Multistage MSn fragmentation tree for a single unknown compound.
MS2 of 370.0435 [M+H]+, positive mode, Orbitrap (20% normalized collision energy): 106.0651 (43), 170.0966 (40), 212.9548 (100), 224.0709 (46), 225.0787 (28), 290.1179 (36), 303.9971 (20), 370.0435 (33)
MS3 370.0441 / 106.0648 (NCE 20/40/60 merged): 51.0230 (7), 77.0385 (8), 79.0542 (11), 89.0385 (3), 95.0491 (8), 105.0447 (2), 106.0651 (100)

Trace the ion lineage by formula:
C19H17BrNO2+, minus C12H9BrO2 gives C7H8N+
Determine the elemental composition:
C19H16BrNO2
What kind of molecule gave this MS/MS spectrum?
Organoheterocyclic compounds > Quinolines and derivatives > Hydroquinolines
Structure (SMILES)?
Brc1cc2c(cc1C1Nc3ccccc3C3C=CCC31)OCO2
